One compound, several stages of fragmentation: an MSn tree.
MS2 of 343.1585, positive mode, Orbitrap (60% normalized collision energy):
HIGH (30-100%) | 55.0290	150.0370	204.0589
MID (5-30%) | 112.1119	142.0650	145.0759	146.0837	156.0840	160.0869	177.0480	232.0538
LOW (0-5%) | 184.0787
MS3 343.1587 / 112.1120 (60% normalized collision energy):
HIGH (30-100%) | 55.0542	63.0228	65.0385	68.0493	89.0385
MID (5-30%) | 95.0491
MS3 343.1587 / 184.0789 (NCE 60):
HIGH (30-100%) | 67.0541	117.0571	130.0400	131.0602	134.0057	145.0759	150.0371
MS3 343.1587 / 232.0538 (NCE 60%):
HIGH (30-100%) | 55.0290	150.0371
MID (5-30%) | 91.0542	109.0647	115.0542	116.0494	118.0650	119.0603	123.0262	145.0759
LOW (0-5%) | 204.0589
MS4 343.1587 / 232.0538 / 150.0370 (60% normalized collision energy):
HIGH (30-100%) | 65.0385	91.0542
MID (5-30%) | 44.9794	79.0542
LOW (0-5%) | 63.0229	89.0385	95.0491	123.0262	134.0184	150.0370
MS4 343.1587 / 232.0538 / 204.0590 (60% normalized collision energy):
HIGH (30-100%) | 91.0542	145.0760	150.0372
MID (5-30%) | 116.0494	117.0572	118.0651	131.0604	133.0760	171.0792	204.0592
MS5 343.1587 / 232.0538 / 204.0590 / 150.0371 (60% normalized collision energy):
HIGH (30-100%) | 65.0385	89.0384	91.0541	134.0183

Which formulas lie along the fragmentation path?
C18H23N4OS+, minus C11H9N3OS gives C7H14N+
C18H23N4OS+, minus C9H9N3 gives C9H14NOS+
C18H23N4OS+, minus C7H13N gives C11H10N3OS+, minus C3H2N2O gives C8H8NS+
C18H23N4OS+, minus C7H13N gives C11H10N3OS+, minus CO gives C10H10N3S+, minus C2H2N2 gives C8H8NS+
Q: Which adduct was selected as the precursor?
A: [M+H]+
Q: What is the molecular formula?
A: C18H22N4OS
Q: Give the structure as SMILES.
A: C1CN(C(=O)CSc2nncn2-c2ccc(C)cc2)CC1C1CC1
